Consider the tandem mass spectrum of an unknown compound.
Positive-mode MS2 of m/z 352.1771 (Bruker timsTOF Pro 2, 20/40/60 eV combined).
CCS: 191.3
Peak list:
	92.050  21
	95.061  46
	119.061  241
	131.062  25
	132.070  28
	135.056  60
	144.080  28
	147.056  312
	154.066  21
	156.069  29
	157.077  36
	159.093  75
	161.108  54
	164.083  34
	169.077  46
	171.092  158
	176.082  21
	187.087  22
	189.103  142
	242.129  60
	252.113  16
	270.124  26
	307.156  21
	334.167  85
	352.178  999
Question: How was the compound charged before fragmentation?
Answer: [M+H]+
Question: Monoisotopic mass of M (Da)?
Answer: 351.1695
Question: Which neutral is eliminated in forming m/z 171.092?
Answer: C8H11N3O2
Question: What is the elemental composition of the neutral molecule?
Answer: C19H21N5O2
Question: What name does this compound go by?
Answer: 5-[(4-methyl-1H-pyrazol-1-yl)methyl]-N-[2-(pyrrolidin-1-yl)phenyl]-1,2-oxazole-3-carboxamide
Question: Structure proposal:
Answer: Cc1cnn(Cc2cc(C(=O)Nc3ccccc3N3CCCC3)no2)c1
